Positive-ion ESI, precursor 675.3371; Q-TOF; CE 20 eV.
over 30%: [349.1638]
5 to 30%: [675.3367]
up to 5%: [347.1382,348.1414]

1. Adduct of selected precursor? [2M+Na]+
2. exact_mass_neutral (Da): 326.1743
3. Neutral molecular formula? C18H22N4O2
4. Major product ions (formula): 349.1638 C18H22N4NaO2+
5. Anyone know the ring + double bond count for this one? 10
